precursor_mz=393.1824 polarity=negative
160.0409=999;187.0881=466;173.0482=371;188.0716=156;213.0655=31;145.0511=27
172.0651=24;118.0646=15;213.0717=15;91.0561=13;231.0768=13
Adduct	[M-H]-
Formula	C23H26N2O4
Fragments	213.0655 C12H9N2O2-, 188.0716 C11H10NO2-, 187.0881 C11H11N2O-, 173.0482 C10H7NO2-, 160.0409 C9H6NO2-
Rdbe	12
Smiles	Cc1ccc2c(c1)C(=O)N(C(C)C(=O)NCC(CC(C)O)c1ccccc1)C2=O
Instrument	Bruker timsTOF Pro 2
Collision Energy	40 eV
Ccs	196.2
